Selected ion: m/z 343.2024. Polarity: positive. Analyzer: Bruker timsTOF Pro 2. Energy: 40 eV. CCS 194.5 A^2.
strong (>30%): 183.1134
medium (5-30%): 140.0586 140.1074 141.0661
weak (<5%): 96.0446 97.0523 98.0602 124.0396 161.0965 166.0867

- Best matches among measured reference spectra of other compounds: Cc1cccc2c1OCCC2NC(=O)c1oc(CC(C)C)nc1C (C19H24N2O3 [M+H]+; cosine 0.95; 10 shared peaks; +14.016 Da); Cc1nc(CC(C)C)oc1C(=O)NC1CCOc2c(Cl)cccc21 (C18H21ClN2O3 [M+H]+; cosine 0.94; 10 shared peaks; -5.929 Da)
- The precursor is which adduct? [M+H]+
- Formula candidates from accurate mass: C20H26N2O3 (+2.3 ppm), C18H31O4P (-2.5 ppm), C17H30ClF3O (+4.1 ppm), C20H29ClF2 (+7.4 ppm), C14H31ClN2O5 (+8.7 ppm); 39 CHNOPSFCl formulas within 10 ppm
- Best-fit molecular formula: C20H26N2O3
- SMILES: Cc1nc(CC(C)C)oc1C(=O)NC1CC(C)(C)Oc2ccccc21
